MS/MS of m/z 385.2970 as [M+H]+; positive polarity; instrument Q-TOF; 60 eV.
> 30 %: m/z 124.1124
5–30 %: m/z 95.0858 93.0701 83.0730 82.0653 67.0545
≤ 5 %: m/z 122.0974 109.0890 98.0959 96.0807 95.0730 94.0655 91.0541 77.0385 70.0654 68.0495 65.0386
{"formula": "C23H36N4O", "smiles": "Cc1ccccc1CNC(=O)C(C)N1CCN(C2CC3CCC(C2)N3C)CC1", "name": "2-(4-{8-methyl-8-azabicyclo[3.2.1]octan-3-yl}piperazin-1-yl)-N-[(2-methylphenyl)methyl]propanamide"}
